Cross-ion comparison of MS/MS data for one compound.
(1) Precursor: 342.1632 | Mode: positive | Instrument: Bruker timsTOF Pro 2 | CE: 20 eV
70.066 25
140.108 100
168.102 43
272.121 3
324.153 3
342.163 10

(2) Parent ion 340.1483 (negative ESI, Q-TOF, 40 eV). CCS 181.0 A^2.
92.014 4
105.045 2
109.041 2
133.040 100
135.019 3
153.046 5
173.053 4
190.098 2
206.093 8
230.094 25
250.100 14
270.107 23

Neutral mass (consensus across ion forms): 341.1559 from 342.1632 as [M+H]+; 341.1556 from 340.1483 as [M-H]-
MolecularFormula: C16H21F2N3O3. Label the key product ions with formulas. from the [M+H]+ precursor, 168.102 C9H14NO2+; 140.108 C8H14NO+; 70.066 C4H8N+. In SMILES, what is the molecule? CCCC(=O)N1CCCC1C(=O)Nc1cccc(OCC(F)F)n1.
